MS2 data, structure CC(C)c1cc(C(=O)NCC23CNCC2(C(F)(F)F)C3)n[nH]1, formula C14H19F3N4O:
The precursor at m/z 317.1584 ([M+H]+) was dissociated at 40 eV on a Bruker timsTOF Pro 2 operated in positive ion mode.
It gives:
94.065 (3%) 95.073 (3%) 97.045 (3%) 122.048 (2%) 136.037 (2%) 137.071 (100%) 144.063 (10%) 162.053 (3%) 164.069 (45%)
